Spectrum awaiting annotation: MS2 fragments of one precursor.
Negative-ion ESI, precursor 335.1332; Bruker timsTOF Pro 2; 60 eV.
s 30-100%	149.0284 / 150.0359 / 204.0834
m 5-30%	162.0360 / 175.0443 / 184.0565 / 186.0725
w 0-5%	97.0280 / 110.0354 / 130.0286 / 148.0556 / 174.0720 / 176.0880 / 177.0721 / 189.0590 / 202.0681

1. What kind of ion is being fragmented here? [M-H]-
2. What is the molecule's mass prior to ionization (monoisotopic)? 336.1398
3. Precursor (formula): C16H17F2N4O2-
4. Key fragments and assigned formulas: 204.0834 C12H11FNO-, 186.0725 C12H9FN-, 150.0359 C8H5FNO-
5. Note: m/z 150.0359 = C8H5FNO-
6. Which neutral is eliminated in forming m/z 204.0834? C4H6FN3O
7. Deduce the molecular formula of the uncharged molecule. C16H18F2N4O2
8. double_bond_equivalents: 9
9. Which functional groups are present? amide, benzene ring, aryl fluoride
10. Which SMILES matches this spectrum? C1CCC(C(=O)NCCc2n[nH]c(=O)[nH]2)(c2ccc(F)cc2F)C1
